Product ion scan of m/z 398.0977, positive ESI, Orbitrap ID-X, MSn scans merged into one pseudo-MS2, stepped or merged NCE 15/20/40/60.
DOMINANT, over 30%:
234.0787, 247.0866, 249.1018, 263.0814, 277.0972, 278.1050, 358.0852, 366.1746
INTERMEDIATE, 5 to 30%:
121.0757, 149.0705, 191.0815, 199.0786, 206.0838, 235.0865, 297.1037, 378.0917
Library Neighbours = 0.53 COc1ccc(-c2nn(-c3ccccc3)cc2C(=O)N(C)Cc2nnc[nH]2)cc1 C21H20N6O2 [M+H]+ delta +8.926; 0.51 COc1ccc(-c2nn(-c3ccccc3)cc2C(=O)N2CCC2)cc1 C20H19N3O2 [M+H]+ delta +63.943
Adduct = [M+H]+
Candidate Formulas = C17H17F2N3O4S (-0.9 ppm), C17H23ClF3NS2 (-2.1 ppm), C20H11N7O3 (-4.8 ppm); 94 CHNOPSFCl formulas within 5 ppm
Formula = C17H17F2N3O4S
Smiles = COc1ccc(C(F)(F)C(=O)Nc2ccc3c(c2)N(S(N)(=O)=O)CC3)cc1
